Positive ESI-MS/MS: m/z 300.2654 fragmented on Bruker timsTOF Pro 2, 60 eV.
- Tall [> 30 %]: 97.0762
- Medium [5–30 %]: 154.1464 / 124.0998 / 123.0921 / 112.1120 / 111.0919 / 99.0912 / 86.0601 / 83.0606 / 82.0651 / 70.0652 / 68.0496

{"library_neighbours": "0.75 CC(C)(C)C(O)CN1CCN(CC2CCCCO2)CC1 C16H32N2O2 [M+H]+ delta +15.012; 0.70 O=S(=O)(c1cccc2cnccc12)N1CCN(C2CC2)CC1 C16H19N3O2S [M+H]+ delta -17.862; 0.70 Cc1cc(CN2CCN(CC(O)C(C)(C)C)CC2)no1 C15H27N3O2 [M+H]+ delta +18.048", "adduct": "[M+H]+", "formula": "C16H33N3O2", "precursor_ion": "C16H34N3O2+", "smiles": "CCCCC(C(N)=O)N1CCN(CC(O)C(C)(C)C)CC1"}
